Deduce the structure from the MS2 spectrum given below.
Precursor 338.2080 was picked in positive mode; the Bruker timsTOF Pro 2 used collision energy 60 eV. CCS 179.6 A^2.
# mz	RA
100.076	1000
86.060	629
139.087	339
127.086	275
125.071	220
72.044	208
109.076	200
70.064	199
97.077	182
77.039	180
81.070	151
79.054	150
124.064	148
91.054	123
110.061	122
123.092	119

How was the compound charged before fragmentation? [M+H]+. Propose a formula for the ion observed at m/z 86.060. C4H8NO+. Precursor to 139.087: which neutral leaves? C10H17NO3. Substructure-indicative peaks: 100.076 = methylene-morpholinium. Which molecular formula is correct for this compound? C17H27N3O4. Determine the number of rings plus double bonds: 6. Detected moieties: amide, alcohol, morpholine, pyrazole. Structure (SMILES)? Cc1nn(C)c(C)c1OCC(=O)N1CCOCC1C1CCCC1O. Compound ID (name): 1-[3-(2-hydroxycyclopentyl)morpholin-4-yl]-2-[(1,3,5-trimethyl-1H-pyrazol-4-yl)oxy]ethan-1-one.
